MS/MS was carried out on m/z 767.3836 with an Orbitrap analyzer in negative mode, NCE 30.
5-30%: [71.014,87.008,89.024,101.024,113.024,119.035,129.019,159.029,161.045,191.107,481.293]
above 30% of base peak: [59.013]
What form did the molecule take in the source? [M+HCOO]-. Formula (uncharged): C38H58O13. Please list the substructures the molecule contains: ester; ketone; alcohol; glycoside; steroid-type tetracycle. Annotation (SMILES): CC(=O)OC(C)(C)CCC(=O)C(C)(O)C1C(O)CC2(C)C3CC=C4C(CC(OC5OC(CO)C(O)C(O)C5O)C(=O)C4(C)C)C3(C)C(=O)CC12C. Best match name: Arvenin II.
